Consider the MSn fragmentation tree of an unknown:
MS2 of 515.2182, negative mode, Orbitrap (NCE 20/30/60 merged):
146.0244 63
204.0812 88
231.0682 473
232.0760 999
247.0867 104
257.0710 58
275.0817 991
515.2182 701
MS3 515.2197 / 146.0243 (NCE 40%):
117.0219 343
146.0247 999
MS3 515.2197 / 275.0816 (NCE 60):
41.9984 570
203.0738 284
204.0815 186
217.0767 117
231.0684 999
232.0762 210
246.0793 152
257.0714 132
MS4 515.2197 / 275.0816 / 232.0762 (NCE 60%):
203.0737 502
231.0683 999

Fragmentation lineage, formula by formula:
C31H27N6O2-, minus C23H23N5 gives C8H4NO2-
C31H27N6O2-, minus C14H16N4 gives C17H11N2O2-, minus CHNO gives C16H10NO-
adduct	[M-H]-
formula	C31H28N6O2
smiles	Cn1cnc(Cn2ccc3ccc(CNCc4[nH]c5ccccc5c4C4NC(=O)c5ccc(O)cc54)cc32)c1
